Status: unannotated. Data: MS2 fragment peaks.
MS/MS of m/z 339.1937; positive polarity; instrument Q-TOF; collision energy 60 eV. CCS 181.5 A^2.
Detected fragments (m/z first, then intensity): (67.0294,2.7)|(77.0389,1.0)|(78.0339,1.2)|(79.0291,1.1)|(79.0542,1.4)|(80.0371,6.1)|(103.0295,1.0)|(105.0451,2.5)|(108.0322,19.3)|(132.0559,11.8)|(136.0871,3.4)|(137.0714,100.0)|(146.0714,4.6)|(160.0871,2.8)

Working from [M+H]+: M = 339.1937 - 1.0073 = 338.1864 Da.
Elemental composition C18H22N6O (+2.7 ppm, RDBE 11), picked from 35 formulas within 10 ppm.
Main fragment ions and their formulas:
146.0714 C8H8N3+, loss of C10H15N3O
137.0714 C7H9N2O+, loss of C11H14N4
136.0871 C7H10N3+, loss of C11H13N3O
132.0559 C7H6N3+, loss of C11H17N3O
80.0371 C4H4N2+, loss of C14H19N4O
Pieces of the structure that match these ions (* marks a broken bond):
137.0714 *C(=O)c1cc(CCC)n[nH]1
80.0371 *Cc1cc(*)[nH]n1
The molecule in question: 2-[4-(3-propyl-1H-pyrazole-5-carbonyl)-1,4-diazepan-1-yl]pyridine-3-carbonitrile (C18H22N6O), SMILES CCCc1cc(C(=O)N2CCCN(c3ncccc3C#N)CC2)[nH]n1.
